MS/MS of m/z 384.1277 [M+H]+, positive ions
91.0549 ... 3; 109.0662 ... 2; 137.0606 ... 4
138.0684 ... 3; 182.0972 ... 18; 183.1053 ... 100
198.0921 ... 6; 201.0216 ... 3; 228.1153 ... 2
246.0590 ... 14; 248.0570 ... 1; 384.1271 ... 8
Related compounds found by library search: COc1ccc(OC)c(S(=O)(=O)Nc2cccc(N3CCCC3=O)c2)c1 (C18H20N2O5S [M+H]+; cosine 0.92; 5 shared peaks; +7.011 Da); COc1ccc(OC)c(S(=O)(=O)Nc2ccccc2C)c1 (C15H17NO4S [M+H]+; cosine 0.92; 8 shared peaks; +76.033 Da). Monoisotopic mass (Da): 383.1191. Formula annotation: C21H21NO4S. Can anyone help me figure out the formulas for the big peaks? 246.0590 C13H12NO2S+, 182.0972 C13H12N+, 138.0684 C8H10O2+, 137.0606 C8H9O2+. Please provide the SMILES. COc1ccc(OC)c(S(=O)(=O)Nc2ccccc2Cc2ccccc2)c1. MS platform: Bruker timsTOF Pro 2. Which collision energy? 20 eV. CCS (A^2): 181.0.
